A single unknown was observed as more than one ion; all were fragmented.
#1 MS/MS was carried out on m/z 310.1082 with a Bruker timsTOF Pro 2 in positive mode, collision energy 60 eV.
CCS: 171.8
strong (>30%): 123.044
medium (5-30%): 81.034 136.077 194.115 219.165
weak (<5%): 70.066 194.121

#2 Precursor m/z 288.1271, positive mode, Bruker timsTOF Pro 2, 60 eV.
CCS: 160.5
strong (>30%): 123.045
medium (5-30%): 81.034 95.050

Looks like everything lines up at 287.1190 from 310.1082 as [M+Na]+; 287.1198 from 288.1271 as [M+H]+ neutral.
formula: C13H21NO4S
fragments: from the [M+H]+ precursor, 123.045 C7H7O2+, 95.050 C6H7O+, 81.034 C5H5O+
smiles: CCS(=O)(=O)CC(C)N(C)C(=O)c1cc(C)oc1C
